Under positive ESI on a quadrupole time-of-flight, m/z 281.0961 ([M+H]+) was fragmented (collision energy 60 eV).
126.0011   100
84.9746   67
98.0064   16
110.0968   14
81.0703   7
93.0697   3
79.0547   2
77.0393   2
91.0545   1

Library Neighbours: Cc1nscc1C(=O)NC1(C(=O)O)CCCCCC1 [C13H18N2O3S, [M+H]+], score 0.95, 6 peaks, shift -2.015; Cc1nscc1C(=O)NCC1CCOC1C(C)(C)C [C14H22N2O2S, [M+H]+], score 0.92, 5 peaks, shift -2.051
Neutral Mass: 280.0882
Candidate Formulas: C21H12O (0.0 ppm), C11H10F2N6O (+1.5 ppm), C13H16N2O3S (+2.4 ppm), C8H11F3N6O2 (-2.6 ppm), C12H21ClO3S (-4.2 ppm); 34 CHNOPSFCl formulas within 10 ppm
Formula: C13H16N2O3S
Smiles: Cc1nscc1C(=O)N1CC2CCCC2C1C(=O)O
Name: 2-(3-methyl-1,2-thiazole-4-carbonyl)-octahydrocyclopenta[c]pyrrole-1-carboxylic acid
